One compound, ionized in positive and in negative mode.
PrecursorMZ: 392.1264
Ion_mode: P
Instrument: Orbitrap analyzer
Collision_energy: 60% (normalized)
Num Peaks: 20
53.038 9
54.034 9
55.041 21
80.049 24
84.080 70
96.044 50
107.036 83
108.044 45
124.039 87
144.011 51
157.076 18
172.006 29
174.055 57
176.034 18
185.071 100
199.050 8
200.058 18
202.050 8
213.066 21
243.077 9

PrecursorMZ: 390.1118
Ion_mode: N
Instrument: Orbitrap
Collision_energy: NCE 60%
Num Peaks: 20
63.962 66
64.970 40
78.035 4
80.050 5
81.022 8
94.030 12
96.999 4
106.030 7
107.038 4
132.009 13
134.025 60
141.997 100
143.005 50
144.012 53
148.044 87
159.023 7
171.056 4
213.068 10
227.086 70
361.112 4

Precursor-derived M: 391.1191 from 392.1264 as [M+H]+; 391.1191 from 390.1118 as [M-H]-.
1. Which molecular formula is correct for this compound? C18H21N3O5S
2. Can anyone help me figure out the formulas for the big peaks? from the [M+H]+ precursor, 185.071 C11H9N2O+; 144.011 C5H6NO2S+; 124.039 C6H6NO2+; 107.036 C6H5NO+; 84.080 C5H10N+
3. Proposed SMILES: Cn1cc(S(=O)(=O)N2CCCCC2)cc1C(=O)Nc1ccc2c(c1)OCO2
